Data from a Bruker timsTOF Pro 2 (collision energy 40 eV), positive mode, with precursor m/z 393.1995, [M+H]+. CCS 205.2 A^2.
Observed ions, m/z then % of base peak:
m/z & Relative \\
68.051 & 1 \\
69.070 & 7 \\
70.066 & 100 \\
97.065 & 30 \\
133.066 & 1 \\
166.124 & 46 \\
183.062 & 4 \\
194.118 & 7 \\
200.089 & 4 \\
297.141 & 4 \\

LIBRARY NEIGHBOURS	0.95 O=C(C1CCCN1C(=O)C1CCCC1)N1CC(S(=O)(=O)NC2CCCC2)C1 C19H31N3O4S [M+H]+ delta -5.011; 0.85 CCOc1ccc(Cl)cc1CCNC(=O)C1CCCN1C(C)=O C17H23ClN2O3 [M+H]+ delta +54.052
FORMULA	C21H26F2N2O3
FRAGMENTS	297.141 C15H19F2N2O2+, 194.118 C11H16NO2+, 97.065 C6H9O+, 70.066 C4H8N+, 69.070 C5H9+
SMILES	O=C(NC1CC1c1ccc(OC(F)F)cc1)C1CCCN1C(=O)C1CCCC1
